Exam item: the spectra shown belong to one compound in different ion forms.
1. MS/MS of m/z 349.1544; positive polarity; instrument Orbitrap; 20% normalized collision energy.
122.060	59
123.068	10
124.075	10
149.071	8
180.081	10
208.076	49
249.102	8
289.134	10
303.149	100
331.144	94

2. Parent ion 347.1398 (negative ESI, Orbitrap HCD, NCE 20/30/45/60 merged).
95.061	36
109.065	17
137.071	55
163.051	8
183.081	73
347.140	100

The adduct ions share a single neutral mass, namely 348.1471 from 349.1544 as [M+H]+; 348.1471 from 347.1398 as [M-H]-.
Which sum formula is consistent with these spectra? C21H20N2O3. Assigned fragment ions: from the [M-H]- precursor, 183.081 C13H11O-; 163.051 C8H7N2O2-; 137.071 C7H9N2O-; 109.065 C7H9O-; 95.061 C5H7N2-. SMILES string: c1(C(O)(C(=O)NN=C(C)c2ccc(C)o2)c2ccccc2)ccccc1.
